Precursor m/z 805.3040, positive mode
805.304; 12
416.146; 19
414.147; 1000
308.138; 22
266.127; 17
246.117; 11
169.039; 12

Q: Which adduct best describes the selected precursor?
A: [2M+Na]+
Q: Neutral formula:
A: C19H25N3O4S
Q: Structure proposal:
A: CC(C)S(=O)(=O)CC(=O)N1CCCCCC1c1noc(-c2ccccc2)n1
Q: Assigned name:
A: 1-[2-(5-phenyl-1,2,4-oxadiazol-3-yl)azepan-1-yl]-2-(propane-2-sulfonyl)ethan-1-one
Q: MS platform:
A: Bruker timsTOF Pro 2
Q: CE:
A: stepped 20/40/60 eV
Q: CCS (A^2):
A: 270.2
